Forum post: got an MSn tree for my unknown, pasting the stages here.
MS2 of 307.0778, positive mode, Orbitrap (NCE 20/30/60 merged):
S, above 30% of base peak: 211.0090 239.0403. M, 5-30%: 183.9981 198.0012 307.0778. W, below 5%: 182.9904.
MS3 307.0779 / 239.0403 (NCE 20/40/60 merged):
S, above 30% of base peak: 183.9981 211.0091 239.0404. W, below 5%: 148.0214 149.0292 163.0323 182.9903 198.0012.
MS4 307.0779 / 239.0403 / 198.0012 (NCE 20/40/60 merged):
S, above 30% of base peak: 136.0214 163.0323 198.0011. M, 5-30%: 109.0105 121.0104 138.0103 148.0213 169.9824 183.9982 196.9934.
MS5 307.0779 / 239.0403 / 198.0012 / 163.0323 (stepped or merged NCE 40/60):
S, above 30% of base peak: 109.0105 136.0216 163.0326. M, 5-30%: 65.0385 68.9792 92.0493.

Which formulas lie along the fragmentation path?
C14H16ClN4S+, minus C3H4N2 gives C11H12ClN2S+, minus C3H5 gives C8H7ClN2S+, minus Cl gives C8H7N2S+
adduct	[M+H]+
formula	C14H15ClN4S
smiles	Cc1cc(Cl)cc2sc(NCCCn3ccnc3)nc12
